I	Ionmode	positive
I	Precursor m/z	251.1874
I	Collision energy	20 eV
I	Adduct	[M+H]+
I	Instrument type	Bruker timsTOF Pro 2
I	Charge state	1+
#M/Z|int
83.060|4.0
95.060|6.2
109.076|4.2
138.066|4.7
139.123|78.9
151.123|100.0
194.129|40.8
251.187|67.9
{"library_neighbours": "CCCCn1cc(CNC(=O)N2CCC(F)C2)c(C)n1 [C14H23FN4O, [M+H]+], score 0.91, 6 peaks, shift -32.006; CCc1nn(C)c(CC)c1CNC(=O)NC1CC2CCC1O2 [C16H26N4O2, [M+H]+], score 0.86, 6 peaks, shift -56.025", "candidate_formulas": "C10H23FN4O2 (-1.5 ppm), C13H22N4O (+3.0 ppm), C12H26O5 (+8.4 ppm); 5 CHNOPSFCl formulas within 10 ppm", "formula": "C13H22N4O", "fragments": "194.129 C10H16N3O+, 151.123 C9H15N2+, 139.123 C8H15N2+", "rdbe": "5", "smiles": "CCCCn1cc(CNC(=O)NC2CC2)c(C)n1"}
